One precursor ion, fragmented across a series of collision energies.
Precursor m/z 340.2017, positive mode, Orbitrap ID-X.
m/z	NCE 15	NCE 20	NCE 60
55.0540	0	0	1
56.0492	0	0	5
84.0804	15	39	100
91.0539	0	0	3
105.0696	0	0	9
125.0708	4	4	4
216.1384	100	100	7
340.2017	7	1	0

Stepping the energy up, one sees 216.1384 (C14H18NO+) lose its lead to 84.0804 (C5H10N+).
1. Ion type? [M+H]+
2. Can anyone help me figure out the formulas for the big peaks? 216.1384 C14H18NO+; 84.0804 C5H10N+
3. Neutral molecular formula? C20H25N3O2
4. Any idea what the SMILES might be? Cc1cc(C)nc(OC2CCCN(C(=O)CCc3ccccc3)C2)n1
